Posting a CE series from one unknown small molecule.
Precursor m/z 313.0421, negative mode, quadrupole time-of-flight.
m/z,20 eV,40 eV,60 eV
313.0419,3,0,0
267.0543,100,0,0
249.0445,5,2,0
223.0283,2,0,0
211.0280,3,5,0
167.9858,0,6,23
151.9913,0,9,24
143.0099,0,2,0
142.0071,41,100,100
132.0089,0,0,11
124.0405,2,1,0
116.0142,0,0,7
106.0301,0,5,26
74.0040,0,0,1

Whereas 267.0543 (C12H12ClN2O3-) is the most intense fragment under gentle conditions, 142.0071 (C6H5ClNO-) prevails under harsh ones.
- How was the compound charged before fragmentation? [M-H]-
- Major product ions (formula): 267.0543 C12H12ClN2O3-; 167.9858 C7H3ClNO2-; 151.9913 C7H3ClNO-; 142.0071 C6H5ClNO-; 132.0089 C7H2NO2-; 106.0301 C6H4NO-
- Formula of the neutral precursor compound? C13H15ClN2O3S
- What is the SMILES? CCC(=O)N1CSCC1C(=O)Nc1cc(Cl)ccc1O
